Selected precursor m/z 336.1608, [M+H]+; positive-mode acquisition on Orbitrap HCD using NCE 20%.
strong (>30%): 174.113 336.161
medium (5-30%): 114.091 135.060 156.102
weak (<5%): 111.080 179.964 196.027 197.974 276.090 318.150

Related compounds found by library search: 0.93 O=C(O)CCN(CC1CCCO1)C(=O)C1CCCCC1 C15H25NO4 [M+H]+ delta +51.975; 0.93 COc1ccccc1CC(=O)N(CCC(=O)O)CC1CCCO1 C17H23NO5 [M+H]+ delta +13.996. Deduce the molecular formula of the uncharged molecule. C18H22FNO4. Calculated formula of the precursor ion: C18H23FNO4+. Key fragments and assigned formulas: 174.113 C8H16NO3+; 135.060 C9H8F+; 114.091 C6H12NO+. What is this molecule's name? 3-[1-(5-fluoro-2,3-dihydro-1H-inden-1-yl)-N-[(oxolan-2-yl)methyl]formamido]propanoic acid. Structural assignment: C1CCC(CN(CCC(=O)O)C(=O)C2CCc3cc(F)ccc32)O1.
